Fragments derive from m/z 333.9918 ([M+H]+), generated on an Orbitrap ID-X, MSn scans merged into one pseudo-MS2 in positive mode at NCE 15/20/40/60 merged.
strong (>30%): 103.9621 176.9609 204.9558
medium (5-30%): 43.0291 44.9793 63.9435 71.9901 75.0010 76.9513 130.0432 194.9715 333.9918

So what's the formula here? C9H11N5OS4
Assign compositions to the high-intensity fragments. 204.9558 C5H5N2OS3+, 176.9609 C4H5N2S3+, 130.0432 C4H8N3S+, 71.9901 C2H2NS+, 44.9793 CHS+
Resolved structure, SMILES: n1nc(NC(=O)CSc2nc(SC)ns2)sc1CC
